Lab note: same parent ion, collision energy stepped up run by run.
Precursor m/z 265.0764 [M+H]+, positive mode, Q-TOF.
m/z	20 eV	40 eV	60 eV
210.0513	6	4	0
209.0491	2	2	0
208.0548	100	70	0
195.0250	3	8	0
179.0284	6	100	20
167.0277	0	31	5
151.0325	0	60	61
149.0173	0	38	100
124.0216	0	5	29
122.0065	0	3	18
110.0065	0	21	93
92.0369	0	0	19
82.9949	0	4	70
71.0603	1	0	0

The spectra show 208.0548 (C9H10N3OS+) as the strongest signal at low energy, with 149.0173 (C7H5N2S+) taking its place at high energy.
Predicted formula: C11H12N4O2S. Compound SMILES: CNC(=O)N(C)C(=O)c1cnc2snc(C)c2c1.
